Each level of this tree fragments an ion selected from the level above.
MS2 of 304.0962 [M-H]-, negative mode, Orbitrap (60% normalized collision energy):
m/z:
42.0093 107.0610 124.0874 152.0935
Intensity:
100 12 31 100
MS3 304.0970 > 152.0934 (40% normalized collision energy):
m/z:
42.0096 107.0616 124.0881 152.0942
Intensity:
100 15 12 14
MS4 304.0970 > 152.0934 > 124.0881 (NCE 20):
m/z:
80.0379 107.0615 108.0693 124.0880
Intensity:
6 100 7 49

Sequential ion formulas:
C14H15ClN5O- -(C8H5ClO)-> C6H10N5- -(N2)-> C6H10N3-
formula: C14H16ClN5O
smiles: O=C(Cc1cccc(Cl)c1)N1CCCC(c2nn[nH]n2)C1
